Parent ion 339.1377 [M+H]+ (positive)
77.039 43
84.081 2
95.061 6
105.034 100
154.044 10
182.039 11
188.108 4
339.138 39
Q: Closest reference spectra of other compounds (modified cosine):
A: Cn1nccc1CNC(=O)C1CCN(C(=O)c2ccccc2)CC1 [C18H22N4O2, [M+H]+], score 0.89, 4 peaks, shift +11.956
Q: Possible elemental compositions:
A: C24H18O2 (-0.8 ppm), C16H22N2O4S (+1.2 ppm), C9H22F3N4O4P (-7.8 ppm), C16H23ClN4S (-8.2 ppm); 65 CHNOPSFCl formulas within 10 ppm
Q: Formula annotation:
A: C16H22N2O4S
Q: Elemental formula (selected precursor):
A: C16H23N2O4S+
Q: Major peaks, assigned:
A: 188.108 C12H14NO+; 105.034 C7H5O+; 95.061 C5H7N2+; 77.039 C6H5+
Q: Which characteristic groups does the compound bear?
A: amide; sulfone; benzene ring; piperidine
Q: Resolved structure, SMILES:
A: CCS(=O)(=O)CC(=O)NC1CCN(C(=O)c2ccccc2)CC1
Q: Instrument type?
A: Bruker timsTOF Pro 2
Q: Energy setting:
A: 20/40/60 eV combined
Q: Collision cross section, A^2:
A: 175.9
